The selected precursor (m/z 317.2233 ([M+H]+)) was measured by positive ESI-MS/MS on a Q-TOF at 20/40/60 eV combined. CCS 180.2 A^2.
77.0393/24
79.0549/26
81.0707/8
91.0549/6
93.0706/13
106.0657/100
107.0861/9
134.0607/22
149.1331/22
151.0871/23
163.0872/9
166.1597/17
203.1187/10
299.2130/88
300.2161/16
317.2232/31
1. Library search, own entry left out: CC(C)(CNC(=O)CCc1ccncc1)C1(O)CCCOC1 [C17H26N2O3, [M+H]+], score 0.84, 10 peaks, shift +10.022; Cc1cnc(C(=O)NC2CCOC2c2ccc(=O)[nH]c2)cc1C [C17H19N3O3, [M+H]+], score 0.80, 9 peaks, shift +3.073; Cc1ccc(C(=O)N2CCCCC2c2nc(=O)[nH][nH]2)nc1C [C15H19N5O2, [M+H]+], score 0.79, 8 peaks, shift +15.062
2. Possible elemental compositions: C17H33O3P (-2.2 ppm), C18H33ClO2 (-2.8 ppm), C19H28N2O2 (+3.0 ppm); 13 CHNOPSFCl formulas within 10 ppm
3. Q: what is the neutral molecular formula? C19H28N2O2
4. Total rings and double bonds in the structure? 7
5. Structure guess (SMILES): Cc1ccc(C(=O)N2CCCC2C2CC(C)CCC2O)nc1C
